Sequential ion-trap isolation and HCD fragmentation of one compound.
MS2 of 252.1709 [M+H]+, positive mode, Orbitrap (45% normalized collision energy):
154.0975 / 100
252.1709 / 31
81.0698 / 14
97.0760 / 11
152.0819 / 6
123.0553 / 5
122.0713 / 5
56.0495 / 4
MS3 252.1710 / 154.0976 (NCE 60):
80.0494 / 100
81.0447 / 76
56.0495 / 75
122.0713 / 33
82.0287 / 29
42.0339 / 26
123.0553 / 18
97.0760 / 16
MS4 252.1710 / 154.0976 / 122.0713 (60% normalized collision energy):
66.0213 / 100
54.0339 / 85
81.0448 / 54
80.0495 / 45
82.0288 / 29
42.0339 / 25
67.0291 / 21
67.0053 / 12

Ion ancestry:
C13H22N3O2+, minus C6H10O gives C7H12N3O+, minus CH4O gives C6H8N3+
Q: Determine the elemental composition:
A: C13H21N3O2
Q: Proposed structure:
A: COc1nc(C)cc(N(C)CC2(O)CCCC2)n1
